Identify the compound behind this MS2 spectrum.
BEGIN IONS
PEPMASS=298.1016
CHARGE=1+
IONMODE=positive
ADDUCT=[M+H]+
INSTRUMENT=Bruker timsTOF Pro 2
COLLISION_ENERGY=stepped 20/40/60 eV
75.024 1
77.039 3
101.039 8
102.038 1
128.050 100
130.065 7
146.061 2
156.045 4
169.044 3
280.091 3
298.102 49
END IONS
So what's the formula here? C16H15N3OS. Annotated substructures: amide; benzene ring; pyridine; thiazole. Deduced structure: CCc1nc(NC(=O)c2ccc3ccccc3n2)sc1C.
